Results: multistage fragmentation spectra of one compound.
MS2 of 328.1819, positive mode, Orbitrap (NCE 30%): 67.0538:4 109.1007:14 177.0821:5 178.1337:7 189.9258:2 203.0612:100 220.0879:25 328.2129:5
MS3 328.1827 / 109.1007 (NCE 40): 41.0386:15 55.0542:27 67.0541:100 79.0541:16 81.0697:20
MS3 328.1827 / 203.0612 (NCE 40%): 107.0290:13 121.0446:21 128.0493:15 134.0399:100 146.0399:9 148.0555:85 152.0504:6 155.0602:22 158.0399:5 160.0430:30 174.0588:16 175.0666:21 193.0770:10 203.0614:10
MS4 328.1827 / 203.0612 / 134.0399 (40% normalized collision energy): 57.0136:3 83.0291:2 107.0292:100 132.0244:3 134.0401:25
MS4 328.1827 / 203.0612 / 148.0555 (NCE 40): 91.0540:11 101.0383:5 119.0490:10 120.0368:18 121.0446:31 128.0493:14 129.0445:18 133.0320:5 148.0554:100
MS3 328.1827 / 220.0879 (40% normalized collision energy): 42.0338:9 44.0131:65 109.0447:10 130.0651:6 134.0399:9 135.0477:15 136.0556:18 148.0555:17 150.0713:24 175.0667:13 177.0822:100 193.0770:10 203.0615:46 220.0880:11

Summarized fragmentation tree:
C19H23FN3O+, minus C11H10FN3O gives C8H13+
C19H23FN3O+, minus C8H15N gives C11H8FN2O+, minus C3H3NO gives C8H5FN+
C19H23FN3O+, minus C8H15N gives C11H8FN2O+, minus C2HNO gives C9H7FN+
C19H23FN3O+, minus C8H12 gives C11H11FN3O+
Identify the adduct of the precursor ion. [M+H-H2O]+
Predicted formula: C19H24FN3O2
Structure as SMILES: Cn1cc(-c2ccc(F)c(C(=O)NCC3(C)CCCCC3O)c2)cn1
Best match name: 2-fluoro-N-[(2-hydroxy-1-methylcyclohexyl)methyl]-5-(1-methyl-1H-pyrazol-4-yl)benzamide
